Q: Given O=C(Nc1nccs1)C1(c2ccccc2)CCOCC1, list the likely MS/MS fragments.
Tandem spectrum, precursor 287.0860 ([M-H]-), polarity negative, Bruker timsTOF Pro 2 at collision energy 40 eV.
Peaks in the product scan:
dominant [above 30% of base peak]:
229.0983
intermediate [5-30%]:
287.0869 [C15H15N2O2S-] 161.0971 [C11H13O-] 97.9945 [C3H2N2S-]
minor [below 5%]:
159.0817 [C11H11O-] 124.9807 [C4HN2OS-]
